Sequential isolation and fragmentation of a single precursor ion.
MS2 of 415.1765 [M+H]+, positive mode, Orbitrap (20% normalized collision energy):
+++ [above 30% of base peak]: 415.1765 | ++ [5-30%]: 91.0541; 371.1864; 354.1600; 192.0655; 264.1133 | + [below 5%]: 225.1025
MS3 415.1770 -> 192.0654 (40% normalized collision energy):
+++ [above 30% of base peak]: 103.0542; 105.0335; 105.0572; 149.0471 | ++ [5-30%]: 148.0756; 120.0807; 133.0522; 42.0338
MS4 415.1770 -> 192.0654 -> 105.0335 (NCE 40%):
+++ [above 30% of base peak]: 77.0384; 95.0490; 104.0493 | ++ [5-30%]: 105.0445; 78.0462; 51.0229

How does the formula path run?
C24H23N4O3+ -(C14H13N3)-> C10H10NO3+ -(C3H5NO2)-> C7H5O+
Q: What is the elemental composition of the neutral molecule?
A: C24H22N4O3
Q: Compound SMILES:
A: c1cccc(COC(=O)NC(C)c2ccc(C(=O)Nc3ccnc4[nH]ccc34)cc2)c1
